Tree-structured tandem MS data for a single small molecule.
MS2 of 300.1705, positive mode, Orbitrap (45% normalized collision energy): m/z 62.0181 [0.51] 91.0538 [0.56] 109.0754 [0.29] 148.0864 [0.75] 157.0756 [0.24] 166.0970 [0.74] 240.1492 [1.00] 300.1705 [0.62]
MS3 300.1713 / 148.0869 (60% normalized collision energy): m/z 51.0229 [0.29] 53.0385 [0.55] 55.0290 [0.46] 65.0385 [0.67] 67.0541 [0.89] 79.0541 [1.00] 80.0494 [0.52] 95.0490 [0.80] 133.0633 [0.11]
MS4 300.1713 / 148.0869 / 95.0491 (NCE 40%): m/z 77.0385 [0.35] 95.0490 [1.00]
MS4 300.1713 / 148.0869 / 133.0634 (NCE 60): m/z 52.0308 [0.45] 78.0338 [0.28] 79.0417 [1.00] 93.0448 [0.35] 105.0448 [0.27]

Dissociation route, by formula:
C17H22N3O2+, minus C9H12O2 gives C8H10N3+, minus CH3 gives C7H7N3+
Ionized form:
[M+H]+
Which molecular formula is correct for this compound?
C17H21N3O2
SMILES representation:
c1cccc(C)c1Cc1nnc2n1CCC(C(=O)OC)CC2
